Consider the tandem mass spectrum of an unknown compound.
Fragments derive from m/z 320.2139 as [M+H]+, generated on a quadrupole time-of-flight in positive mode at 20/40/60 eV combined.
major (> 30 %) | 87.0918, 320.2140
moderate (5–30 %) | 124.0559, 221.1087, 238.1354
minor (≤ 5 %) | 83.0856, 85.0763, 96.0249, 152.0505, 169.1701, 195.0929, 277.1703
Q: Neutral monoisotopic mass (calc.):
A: 319.2060
Q: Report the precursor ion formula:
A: C18H27FN3O+
Q: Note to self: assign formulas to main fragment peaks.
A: 238.1354 C12H17FN3O+, 221.1087 C12H14FN2O+, 124.0559 C7H7FN+, 87.0918 C4H11N2+, 83.0856 C6H11+
Q: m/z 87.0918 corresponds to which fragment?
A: C4H11N2+
Q: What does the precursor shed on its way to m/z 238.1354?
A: C6H10
Q: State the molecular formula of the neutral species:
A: C18H26FN3O
Q: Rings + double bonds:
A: 7
Q: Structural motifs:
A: amide; tertiary amine; pyridine; piperazine; aryl fluoride
Q: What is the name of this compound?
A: 1-(4-cyclohexylpiperazin-1-yl)-3-(5-fluoropyridin-3-yl)propan-1-one
Q: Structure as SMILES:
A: C1CCCC(N2CCN(C(=O)CCc3cncc(F)c3)CC2)C1
